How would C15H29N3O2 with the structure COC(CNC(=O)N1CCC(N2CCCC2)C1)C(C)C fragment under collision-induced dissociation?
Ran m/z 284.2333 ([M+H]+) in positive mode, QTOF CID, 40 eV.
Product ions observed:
# peak_mz | RelativeIntensity | Annotation
70.0660 | 6 | C4H8N+
82.0662 | 6 | C5H8N+
96.0814 | 6 | C6H10N+
113.1080 | 16 | C6H13N2+
124.1128 | 19 | C8H14N+
139.0872 | 100 | C7H11N2O+
167.1188 | 32 | C9H15N2O+
Collision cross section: 169.9
